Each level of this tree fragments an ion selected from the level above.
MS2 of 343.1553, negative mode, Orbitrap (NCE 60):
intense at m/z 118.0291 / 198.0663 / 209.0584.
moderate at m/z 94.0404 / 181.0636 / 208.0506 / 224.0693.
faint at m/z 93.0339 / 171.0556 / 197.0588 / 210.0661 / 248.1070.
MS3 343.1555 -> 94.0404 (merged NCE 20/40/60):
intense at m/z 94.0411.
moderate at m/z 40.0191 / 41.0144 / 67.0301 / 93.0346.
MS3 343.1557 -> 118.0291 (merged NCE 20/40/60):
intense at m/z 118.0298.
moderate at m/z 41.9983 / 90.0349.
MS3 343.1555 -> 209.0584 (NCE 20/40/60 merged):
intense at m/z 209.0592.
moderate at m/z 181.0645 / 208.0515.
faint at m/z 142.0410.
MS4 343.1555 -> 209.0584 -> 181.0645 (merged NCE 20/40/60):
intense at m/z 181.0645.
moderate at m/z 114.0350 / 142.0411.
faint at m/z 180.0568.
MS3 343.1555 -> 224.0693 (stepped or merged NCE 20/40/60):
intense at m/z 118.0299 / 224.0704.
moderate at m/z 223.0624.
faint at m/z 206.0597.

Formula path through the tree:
C21H19N4O- -(C9H12N)-> C12H7N3O- -(CO)-> C11H7N3-
C21H19N4O- -(C9H11)-> C12H8N4O-
1. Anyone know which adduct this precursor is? [M-H]-
2. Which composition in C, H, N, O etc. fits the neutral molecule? C21H20N4O
3. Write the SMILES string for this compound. c1(Nc2c(C)cccc2CC)c(-c2ccccc2O)nc2cnccn12
